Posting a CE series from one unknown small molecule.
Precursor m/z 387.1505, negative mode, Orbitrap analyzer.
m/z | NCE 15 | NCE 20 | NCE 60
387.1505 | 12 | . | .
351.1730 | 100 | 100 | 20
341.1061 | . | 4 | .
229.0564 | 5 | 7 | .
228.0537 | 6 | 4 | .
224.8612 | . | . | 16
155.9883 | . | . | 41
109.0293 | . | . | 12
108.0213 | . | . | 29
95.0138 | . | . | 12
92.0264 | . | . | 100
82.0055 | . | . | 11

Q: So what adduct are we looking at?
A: [M+Cl]-
Q: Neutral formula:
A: C18H28N2O3S
Q: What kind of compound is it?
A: Benzenesulfonamides
Q: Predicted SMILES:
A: CC1CCN(CCC2CCCN2S(=O)(=O)c2cccc(O)c2)CC1
